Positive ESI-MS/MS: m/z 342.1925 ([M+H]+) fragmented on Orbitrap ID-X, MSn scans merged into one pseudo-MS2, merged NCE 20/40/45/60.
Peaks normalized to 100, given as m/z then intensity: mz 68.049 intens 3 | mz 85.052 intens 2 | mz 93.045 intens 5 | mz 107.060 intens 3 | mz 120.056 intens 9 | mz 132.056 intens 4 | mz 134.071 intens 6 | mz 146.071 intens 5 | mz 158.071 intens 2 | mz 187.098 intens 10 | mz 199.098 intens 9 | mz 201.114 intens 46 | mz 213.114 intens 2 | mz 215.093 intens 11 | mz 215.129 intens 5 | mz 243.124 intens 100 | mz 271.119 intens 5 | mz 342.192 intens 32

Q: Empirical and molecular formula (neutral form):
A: C18H23N5O2
Q: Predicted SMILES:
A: O=C(C1CN(c2nccn3nc(C4CC4)cc23)CCO1)N1CCCC1
